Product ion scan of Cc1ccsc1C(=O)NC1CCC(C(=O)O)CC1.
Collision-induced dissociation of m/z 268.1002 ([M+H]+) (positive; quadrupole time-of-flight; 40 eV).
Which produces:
79.055|8[C6H7+] 81.071|27[C6H9+]
97.012|5[C5H5S+] 99.026|17[C5H7S+]
125.006|100[C6H5OS+] 142.032|6[C6H8NOS+]
